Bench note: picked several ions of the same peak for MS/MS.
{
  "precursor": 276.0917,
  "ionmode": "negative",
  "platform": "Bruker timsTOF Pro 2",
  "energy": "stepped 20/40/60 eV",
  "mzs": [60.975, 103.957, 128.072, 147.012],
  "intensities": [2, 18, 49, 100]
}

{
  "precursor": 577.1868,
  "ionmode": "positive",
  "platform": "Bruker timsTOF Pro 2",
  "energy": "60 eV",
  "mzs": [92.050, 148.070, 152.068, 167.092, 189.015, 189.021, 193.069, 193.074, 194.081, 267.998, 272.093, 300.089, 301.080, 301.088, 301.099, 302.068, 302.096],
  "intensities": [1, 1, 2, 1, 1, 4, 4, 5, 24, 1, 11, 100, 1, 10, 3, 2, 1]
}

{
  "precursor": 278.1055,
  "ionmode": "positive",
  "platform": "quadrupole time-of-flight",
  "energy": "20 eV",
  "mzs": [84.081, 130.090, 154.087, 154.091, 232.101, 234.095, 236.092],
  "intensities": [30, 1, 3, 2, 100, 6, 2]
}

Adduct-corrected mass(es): 277.0990 from 276.0917 as [M-H]-; 277.0988 from 577.1868 as [2M+Na]+; 277.0982 from 278.1055 as [M+H]+.
1. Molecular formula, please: C11H19NO5S
2. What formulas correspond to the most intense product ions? from the [2M+Na]+ precursor, 300.089 C11H19NNaO5S+; 272.093 C10H19NNaO4S+
3. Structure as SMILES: CC(C)S(=O)(=O)CC(=O)N1CCCC1(C)C(=O)O
